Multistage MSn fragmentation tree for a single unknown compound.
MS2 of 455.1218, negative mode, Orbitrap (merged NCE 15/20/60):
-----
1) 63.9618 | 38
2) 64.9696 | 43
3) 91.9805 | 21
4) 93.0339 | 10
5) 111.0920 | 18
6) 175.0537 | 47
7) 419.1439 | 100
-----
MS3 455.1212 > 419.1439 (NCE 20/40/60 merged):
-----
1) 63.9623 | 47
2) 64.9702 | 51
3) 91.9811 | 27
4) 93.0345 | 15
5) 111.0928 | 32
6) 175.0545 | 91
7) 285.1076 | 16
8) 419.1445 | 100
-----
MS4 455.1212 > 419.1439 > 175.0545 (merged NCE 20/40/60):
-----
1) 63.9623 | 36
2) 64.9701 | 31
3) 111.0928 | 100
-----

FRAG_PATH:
C21H25ClFN2O4S- -(ClH)-> C21H24FN2O4S- -(C15H13FO2)-> C6H11N2O2S-
State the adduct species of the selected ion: [M+Cl]-. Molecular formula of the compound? C21H25FN2O4S. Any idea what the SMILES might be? O=C(COc1ccccc1)N1CCC(CNS(=O)(=O)Cc2cccc(F)c2)CC1.
